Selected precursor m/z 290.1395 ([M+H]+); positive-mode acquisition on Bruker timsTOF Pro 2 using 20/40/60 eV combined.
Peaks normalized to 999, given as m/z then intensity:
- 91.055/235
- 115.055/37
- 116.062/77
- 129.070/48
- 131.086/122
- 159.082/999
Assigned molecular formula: C16H19NO4
What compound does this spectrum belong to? 4-(5,6,7,8-tetrahydronaphthalene-2-carbonyl)morpholine-3-carboxylic acid
Structure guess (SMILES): O=C(O)C1COCCN1C(=O)c1ccc2c(c1)CCCC2
